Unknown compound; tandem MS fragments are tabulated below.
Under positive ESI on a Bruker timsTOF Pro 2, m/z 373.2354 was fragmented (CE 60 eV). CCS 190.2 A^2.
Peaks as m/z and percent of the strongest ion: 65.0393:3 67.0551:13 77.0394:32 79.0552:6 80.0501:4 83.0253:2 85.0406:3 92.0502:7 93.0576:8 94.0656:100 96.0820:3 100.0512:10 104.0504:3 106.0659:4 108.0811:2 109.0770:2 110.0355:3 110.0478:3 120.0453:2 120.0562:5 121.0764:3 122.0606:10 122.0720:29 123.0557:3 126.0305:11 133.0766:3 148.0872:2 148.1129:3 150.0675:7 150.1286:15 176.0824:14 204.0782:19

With [M+H]+ as the ion type, we get M = 373.2354 - 1.0073 = 372.2281.
The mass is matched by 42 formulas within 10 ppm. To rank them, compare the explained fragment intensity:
C19H28N6O2 +2.0 ppm, 100%
C16H29FN6O3 -1.1 ppm, 90%
C17H33N4O3P -2.4 ppm, 90%
C16H32N6O2S -7.0 ppm, 90%
C14H29ClN10 +4.3 ppm, 88%
Formula C19H28N6O2 matches the most product ion signal (+2.0 ppm, 9 rings plus double bonds).
Annotated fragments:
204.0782 C10H10N3O2+, loss of C9H19N3
176.0824 C9H10N3O+, loss of C10H19N3O
122.0720 C6H8N3+, loss of C13H21N3O2
94.0656 C6H8N+, loss of C13H21N5O2
67.0551 C5H7+, loss of C14H22N6O2
The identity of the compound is CC(C)Cn1nnc2c1CC(c1nc(CC(=O)NC3CCCC3)no1)CC2, formula C19H28N6O2.
